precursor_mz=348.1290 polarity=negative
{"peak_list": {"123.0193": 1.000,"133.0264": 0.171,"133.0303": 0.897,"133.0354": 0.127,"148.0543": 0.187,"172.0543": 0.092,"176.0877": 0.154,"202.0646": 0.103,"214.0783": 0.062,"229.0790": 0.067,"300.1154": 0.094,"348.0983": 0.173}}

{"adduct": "[M-H]-", "formula": "C16H17F2N5O2", "fragments": "300.1154 C16H15FN3O2-, 176.0877 C11H11FN-, 123.0193 C5H3N2O2-", "rdbe": "10", "smiles": "NC(=O)Cn1cc(C(=O)NCC2(c3c(F)cccc3F)CCC2)nn1", "name": "1-(carbamoylmethyl)-N-{[1-(2,6-difluorophenyl)cyclobutyl]methyl}-1H-1,2,3-triazole-4-carboxamide", "instrument": "Bruker timsTOF Pro 2", "collision_energy": "stepped 20/40/60 eV", "ccs": "187.6"}
